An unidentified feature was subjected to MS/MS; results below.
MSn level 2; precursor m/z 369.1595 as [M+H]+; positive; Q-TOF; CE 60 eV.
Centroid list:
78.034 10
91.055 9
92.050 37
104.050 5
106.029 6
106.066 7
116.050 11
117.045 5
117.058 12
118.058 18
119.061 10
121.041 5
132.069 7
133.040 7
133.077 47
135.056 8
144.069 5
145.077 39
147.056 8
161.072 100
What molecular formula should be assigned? C16H24N4O4S
Tentative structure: CC1CN(C(=O)c2cccnc2N2CCOCC2)CCN1S(C)(=O)=O
